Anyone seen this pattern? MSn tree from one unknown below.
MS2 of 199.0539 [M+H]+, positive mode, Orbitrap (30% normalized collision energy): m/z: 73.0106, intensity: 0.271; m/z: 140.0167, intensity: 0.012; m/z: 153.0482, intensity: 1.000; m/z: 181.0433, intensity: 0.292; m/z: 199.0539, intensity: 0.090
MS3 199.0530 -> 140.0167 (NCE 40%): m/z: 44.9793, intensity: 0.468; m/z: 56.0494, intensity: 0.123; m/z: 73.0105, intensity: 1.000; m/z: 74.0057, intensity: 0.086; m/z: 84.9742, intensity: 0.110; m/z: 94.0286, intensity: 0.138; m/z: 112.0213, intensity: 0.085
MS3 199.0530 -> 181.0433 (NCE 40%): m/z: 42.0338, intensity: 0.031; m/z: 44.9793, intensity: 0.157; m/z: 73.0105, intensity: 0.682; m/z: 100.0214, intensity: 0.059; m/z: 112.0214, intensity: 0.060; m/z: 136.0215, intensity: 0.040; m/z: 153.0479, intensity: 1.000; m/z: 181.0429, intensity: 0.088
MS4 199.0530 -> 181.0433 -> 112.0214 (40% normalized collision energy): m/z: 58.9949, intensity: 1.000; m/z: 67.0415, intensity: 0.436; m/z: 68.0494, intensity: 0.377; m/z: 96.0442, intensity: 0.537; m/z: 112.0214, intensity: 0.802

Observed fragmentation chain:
C8H11N2O2S+ -(C2H5NO)-> C6H6NOS+
C8H11N2O2S+ -(H2O)-> C8H9N2OS+
Formula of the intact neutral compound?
C8H10N2O2S
Tentative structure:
Cc1nsc(NC2CC2)c1C(=O)O
